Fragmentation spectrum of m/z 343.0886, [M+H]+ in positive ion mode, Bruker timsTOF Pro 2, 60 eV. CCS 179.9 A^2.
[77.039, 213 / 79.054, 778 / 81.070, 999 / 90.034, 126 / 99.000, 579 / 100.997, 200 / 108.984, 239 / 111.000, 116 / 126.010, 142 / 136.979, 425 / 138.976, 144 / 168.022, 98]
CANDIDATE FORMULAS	C16H14F4N2S (-0.2 ppm), C15H19ClN2O3S (+2.4 ppm), C11H19ClN2O8 (-4.9 ppm), C16H12ClFN6 (+5.0 ppm), C15H22Cl2F2S (+7.6 ppm); 104 CHNOPSFCl formulas within 10 ppm
FORMULA	C15H19ClN2O3S
DIAGNOSTIC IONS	77.039 = phenyl
SMILES	CN(C)S(=O)(=O)c1cc(C(=O)NC2(C)CC=CC2)ccc1Cl
